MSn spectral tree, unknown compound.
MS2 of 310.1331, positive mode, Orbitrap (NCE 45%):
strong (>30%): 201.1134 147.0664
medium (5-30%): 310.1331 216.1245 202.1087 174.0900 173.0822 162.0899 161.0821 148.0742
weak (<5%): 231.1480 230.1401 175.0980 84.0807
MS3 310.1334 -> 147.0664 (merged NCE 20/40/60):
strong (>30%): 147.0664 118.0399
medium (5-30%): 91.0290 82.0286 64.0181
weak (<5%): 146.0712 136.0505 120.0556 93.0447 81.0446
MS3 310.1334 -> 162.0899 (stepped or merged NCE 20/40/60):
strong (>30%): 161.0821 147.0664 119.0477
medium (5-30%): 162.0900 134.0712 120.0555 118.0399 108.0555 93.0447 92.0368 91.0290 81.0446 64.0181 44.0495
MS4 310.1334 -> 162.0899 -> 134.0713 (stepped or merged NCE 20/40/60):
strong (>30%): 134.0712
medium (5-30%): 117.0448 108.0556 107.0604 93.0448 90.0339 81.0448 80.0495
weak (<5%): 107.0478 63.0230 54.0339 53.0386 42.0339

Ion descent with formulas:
C13H20N5O2S+ -(C6H13NO2S)-> C7H7N4+
C13H20N5O2S+ -(C5H10NO2S)-> C8H10N4+ -(CH2N)-> C7H8N3+
How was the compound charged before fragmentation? [M+H]+
Neutral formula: C13H19N5O2S
SMILES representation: CN(C1CCN(c2ncnc3[nH]ccc23)CC1)S(C)(=O)=O
